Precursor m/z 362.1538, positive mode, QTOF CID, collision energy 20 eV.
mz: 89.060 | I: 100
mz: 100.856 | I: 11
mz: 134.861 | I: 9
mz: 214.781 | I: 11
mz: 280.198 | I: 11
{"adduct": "[M+H]+", "candidate_formulas": "C12H22F3N3O6 (+1.3 ppm), C18H23N3O3S (+1.4 ppm), C15H19N7O4 (-9.2 ppm); 78 CHNOPSFCl formulas within 10 ppm", "formula": "C18H23N3O3S", "precursor_ion": "C18H24N3O3S+", "smiles": "Cc1ccc(C(=O)NC(C)c2ccc(N3CCCS3(=O)=O)cc2)n1C"}
